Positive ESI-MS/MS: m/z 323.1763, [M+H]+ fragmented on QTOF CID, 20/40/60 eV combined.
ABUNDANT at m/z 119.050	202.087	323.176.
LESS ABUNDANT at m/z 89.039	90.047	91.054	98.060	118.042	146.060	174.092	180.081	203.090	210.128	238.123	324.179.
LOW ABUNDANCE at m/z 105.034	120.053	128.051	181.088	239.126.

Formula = C20H22N2O2
Smiles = CCc1cccc(NC(=O)c2ccc(CN3CCCC3=O)cc2)c1
